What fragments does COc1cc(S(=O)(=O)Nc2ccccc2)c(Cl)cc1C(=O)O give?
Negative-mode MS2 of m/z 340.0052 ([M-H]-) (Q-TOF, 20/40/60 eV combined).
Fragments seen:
92.0499,14% 153.0583,7% 181.0534,43% 217.0281,6% 232.0528,25% 245.0141,8% 261.0190,6% 276.0427,25% 296.0158,4% 340.0056,100%
CCS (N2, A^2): 179.3
